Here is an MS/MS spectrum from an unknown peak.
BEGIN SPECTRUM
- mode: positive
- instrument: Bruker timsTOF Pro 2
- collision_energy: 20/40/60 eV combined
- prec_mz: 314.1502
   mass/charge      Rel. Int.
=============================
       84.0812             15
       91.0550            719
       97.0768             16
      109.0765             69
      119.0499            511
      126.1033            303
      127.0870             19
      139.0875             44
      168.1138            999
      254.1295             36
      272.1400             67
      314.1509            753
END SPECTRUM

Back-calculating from [M+H]+, 314.1502 - 1.0073 yields a neutral mass of 313.1429 Da.
Of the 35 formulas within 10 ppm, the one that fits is C17H19N3O3 (+0.9 ppm, RDBE 10).
Fragment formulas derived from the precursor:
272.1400 C15H18N3O2+, loss of C2H2O
254.1295 C15H16N3O+, loss of C2H4O2
168.1138 C8H14N3O+, loss of C9H6O2
139.0875 C7H11N2O+, loss of C10H9NO2
126.1033 C6H12N3+, loss of C11H8O3
119.0499 C8H7O+, loss of C9H13N3O2
109.0765 C6H9N2+, loss of C11H11NO3
91.0550 C7H7+, loss of C10H13N3O3; benzyl/tropylium
Proposed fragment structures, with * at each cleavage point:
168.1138 *N1CCCC(c2noc(C)n2)C1
119.0499 *C1COc2ccccc21
Identified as n1oc(C)nc1C1CCCN(C(=O)C2COc3ccccc32)C1 (molecular formula C17H19N3O3).
Why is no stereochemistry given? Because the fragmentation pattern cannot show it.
